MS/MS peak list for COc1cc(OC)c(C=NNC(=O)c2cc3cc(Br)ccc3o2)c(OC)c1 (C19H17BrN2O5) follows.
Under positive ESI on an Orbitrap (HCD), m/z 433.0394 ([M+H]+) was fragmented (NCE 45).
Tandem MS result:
strong (>30%): 194.081 [C10H12NO3+] 179.058 [C9H9NO3+] 169.086 [C9H13O3+] 167.070 [C9H11O3+] 222.939 [C9H4BrO2+]
medium (5-30%): 150.055 [C8H8NO2+] 155.070 [C8H11O3+] 264.961 [C10H6BrN2O2+]
